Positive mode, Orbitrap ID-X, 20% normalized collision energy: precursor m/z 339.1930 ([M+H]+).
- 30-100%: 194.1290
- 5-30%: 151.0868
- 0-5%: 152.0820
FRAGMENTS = 194.1290 C10H16N3O+, 152.0820 C7H10N3O+, 151.0868 C8H11N2O+
FORMULA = C18H22N6O
RDBE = 11
SMILES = Cc1c(C(=O)NCCn2cc(-c3ccccc3)nn2)cnn1C(C)C
